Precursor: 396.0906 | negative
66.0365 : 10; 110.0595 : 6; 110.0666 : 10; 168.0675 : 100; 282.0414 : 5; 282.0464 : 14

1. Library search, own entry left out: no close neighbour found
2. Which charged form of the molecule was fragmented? [M-H]-
3. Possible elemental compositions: C23H16N3O2P (-0.3 ppm), C10H21F2N3O9S (+3.1 ppm), C18H21Cl2N3O3 (+4.7 ppm); 170 CHNOPSFCl formulas within 10 ppm
4. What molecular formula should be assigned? C18H21Cl2N3O3
5. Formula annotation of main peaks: 282.0464 C14H14Cl2NO-; 110.0595 C6H8NO-; 66.0365 C4H4N-
6. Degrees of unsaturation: 9
7. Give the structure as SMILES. c1c(CCCC(=O)NC2(c3nc(C)no3)CCOCC2)ccc(Cl)c1Cl
8. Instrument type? Bruker timsTOF Pro 2
9. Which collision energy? 40 eV
10. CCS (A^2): 194.0
